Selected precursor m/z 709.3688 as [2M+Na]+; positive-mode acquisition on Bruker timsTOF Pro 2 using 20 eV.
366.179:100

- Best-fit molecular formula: C19H25N3O3
- Major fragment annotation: 366.179 C19H25N3NaO3+
